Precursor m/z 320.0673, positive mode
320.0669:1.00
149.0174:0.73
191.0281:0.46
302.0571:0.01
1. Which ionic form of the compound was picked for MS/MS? [M+H]+
2. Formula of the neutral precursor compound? C15H11F2N3OS
3. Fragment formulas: 191.0281 C9H7N2OS+
4. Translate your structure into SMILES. O=C(CSc1ncc2ccccn12)Nc1ccc(F)c(F)c1
5. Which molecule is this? N-(3,4-difluorophenyl)-2-{imidazo[1,5-a]pyridin-3-ylsulfanyl}acetamide
6. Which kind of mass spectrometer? Bruker timsTOF Pro 2
7. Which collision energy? 20 eV
8. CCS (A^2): 172.5
